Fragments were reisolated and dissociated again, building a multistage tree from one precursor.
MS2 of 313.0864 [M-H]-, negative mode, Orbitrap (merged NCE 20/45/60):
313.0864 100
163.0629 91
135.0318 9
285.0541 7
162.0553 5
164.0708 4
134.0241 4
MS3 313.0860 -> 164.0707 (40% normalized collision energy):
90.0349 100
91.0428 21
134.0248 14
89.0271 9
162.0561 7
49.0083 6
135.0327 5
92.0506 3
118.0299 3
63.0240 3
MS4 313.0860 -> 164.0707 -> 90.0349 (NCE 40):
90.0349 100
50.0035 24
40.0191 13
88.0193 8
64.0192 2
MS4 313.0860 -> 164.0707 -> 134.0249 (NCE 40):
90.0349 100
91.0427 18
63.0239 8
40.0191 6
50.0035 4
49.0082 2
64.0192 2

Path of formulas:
C13H17N2O5S- -(C4H7NO3S)-> C9H10NO2- -(C3H6O2)-> C6H4N-
C13H17N2O5S- -(C4H7NO3S)-> C9H10NO2- -(C2H6)-> C7H4NO2-
- Elemental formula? C13H18N2O5S
- Molecular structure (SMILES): CCOC(=O)c1ccc(NS(=O)(=O)N2CCOCC2)cc1
